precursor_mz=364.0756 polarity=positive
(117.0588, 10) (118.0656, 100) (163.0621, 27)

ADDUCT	[M+NH4]+
CANDIDATE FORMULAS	C16H11FN2O4S (-1.7 ppm), C8H10ClF3N6O4 (+3.9 ppm), C9H16FN2O7PS (+5.2 ppm), C18H13Cl2FN2 (-6.4 ppm); 137 CHNOPSFCl formulas within 10 ppm
FORMULA	C16H11FN2O4S
PRECURSOR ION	C16H15FN3O4S+
FRAGMENTS	163.0621 C9H9NO2+; 118.0656 C8H8N+
NAME	1-(4-cyano-3-fluorobenzenesulfonyl)-2,3-dihydro-1H-indole-2-carboxylic acid
SMILES	N#Cc1ccc(S(=O)(=O)N2c3ccccc3CC2C(=O)O)cc1F
INSTRUMENT	Bruker timsTOF Pro 2
COLLISION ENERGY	20/40/60 eV combined
CCS	182.8
